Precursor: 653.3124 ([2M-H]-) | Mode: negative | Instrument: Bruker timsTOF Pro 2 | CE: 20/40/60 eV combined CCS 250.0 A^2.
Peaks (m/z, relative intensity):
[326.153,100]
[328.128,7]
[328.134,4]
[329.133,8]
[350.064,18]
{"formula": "C18H21N3O3", "precursor_ion": "C36H41N6O6-"}
